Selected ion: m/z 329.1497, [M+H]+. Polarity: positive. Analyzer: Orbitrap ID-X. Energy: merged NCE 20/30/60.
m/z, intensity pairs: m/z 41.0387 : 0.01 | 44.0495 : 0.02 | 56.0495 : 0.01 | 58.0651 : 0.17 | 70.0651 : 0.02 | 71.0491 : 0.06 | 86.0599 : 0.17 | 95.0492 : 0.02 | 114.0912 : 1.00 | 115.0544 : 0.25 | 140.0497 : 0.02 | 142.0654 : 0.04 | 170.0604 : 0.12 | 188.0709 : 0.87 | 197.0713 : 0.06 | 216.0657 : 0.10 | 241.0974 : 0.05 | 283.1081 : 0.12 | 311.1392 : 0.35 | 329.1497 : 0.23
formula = C18H20N2O4
smiles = O=C(c1cc(Oc2ccccc2)ccn1)N1CCOCC1CCO
